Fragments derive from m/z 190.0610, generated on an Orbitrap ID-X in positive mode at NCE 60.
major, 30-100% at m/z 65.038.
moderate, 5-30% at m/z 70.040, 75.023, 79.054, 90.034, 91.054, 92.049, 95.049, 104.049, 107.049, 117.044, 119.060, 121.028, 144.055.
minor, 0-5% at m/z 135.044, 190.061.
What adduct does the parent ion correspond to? [M+H]+
State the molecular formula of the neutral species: C9H7N3O2
What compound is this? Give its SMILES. c1(-n2cncn2)cccc(C(=O)O)c1
